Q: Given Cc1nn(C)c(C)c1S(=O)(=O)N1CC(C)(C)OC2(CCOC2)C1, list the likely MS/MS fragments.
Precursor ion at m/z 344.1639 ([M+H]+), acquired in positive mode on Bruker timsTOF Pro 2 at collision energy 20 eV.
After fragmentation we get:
83.050 | 89 C5H7O+
84.082 | 400 C5H10N+
85.064 | 86 C5H9O+
154.123 | 213 C9H16NO+
157.043 | 264 C6H9N2OS+
170.118 | 246 C9H16NO2+
171.126 | 999 C9H17NO2+
173.038 | 526 C6H9N2O2S+
256.113 | 356 C11H18N3O2S+
258.128 | 66 C11H20N3O2S+
326.154 | 62 C15H24N3O3S+
344.164 | 884 C15H26N3O4S+
CCS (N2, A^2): 177.9
